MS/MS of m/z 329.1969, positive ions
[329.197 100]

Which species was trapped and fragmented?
[M+H]+
Formulas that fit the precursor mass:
C14H29FO7 (-0.3 ppm), C18H24N4O2 (-0.9 ppm), C13H24F4N4O (+3.0 ppm), C17H28O6 (+3.2 ppm); 16 CHNOPSFCl formulas within 5 ppm
Formula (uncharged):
C18H24N4O2
Assign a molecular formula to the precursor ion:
C18H25N4O2+
Degree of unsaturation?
9
MS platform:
Orbitrap ID-X
Which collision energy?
NCE 20%
